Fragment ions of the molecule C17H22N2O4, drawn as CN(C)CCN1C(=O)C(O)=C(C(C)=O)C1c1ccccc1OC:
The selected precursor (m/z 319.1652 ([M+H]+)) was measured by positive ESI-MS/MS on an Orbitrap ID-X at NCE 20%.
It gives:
Tall [> 30 %]:
274.1076 [C15H16NO4+],319.1650 [C17H23N2O4+]
Medium [5–30 %]:
72.0806 [C4H10N+],258.1123 [C15H16NO3+],301.1549 [C17H21N2O3+]
Short [≤ 5 %]:
181.0856,203.0704 [C12H11O3+]
